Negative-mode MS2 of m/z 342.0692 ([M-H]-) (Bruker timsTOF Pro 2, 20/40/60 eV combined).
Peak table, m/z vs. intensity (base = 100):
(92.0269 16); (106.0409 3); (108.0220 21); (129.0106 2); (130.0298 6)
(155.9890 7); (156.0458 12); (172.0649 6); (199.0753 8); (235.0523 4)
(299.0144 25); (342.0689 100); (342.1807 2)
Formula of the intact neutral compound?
C14H18ClN3O3S
Enter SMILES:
Cc1nn(C)c(NS(=O)(=O)c2ccc(OC(C)C)cc2)c1Cl
